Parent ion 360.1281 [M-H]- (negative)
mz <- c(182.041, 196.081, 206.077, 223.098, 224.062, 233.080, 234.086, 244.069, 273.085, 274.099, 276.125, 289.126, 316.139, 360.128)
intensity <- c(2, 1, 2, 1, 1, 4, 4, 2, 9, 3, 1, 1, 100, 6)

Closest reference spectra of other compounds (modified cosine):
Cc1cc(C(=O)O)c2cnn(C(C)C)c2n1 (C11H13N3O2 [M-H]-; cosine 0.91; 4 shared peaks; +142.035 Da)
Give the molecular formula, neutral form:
C17H17F2N5O2
Which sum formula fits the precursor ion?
C17H16F2N5O2-
Neutral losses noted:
CO2 (carbon dioxide) to 316.139
Canonical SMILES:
CC(C)n1ncc2c(C(=O)O)cc(C=Cc3cn(C)nc3C(F)F)nc21
Instrument:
Bruker timsTOF Pro 2
Which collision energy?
20/40/60 eV combined
CCS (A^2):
207.3
